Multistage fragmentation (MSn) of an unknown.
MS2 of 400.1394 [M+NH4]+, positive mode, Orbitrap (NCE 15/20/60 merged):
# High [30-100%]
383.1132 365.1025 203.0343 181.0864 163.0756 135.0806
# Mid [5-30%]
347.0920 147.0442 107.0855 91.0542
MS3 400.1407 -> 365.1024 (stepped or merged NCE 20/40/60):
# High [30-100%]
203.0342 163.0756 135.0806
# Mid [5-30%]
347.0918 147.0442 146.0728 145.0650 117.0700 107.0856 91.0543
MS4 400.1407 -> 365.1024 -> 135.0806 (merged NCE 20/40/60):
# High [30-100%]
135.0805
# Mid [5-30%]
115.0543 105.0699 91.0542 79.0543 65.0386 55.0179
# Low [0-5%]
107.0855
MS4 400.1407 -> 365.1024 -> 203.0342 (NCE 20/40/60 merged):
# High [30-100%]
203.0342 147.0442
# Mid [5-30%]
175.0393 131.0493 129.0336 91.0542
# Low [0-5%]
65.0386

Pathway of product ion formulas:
C21H22NO7+ -(H5NO)-> C21H17O6+ -(C12H6O5)-> C9H11O+
C21H22NO7+ -(H5NO)-> C21H17O6+ -(C10H10O2)-> C11H7O4+
Which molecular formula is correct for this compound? C21H18O7. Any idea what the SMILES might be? c12occc1cc1ccc(=O)oc1c2OCC1OC1(C)CC1C=C(C)C(=O)O1. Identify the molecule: 2',3'-Epoxyindicolactone.
